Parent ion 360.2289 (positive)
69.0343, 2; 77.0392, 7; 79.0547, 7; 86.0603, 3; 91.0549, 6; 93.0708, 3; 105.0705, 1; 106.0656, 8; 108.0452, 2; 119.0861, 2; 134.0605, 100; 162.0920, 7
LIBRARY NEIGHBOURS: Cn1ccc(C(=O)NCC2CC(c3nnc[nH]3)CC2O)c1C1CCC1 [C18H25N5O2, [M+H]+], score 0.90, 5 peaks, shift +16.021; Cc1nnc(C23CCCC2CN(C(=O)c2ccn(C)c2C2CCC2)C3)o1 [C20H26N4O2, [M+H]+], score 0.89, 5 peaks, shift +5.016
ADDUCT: [M+H]+
FORMULA: C20H29N3O3
PRECURSOR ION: C20H30N3O3+
FRAGMENTS: 162.0920 C10H12NO+, 134.0605 C8H8NO+, 106.0656 C7H8N+, 91.0549 C7H7+, 79.0547 C6H7+, 77.0392 C6H5+
SMILES: Cn1ccc(C(=O)N2CCC(C3CCC(C(N)=O)O3)CC2)c1C1CCC1
INSTRUMENT: Bruker timsTOF Pro 2
COLLISION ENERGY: 60 eV
CCS: 183.5
